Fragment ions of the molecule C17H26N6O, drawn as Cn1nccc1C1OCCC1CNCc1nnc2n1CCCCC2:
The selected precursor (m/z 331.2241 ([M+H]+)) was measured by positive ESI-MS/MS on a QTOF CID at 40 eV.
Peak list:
#1 {95.061, 5.9}
#2 {96.056, 12.4}
#3 {138.103, 83.1}
#4 {150.103, 100.0}
#5 {151.087, 30.0}
#6 {179.130, 43.0}
Ion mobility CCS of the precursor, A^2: 177.6
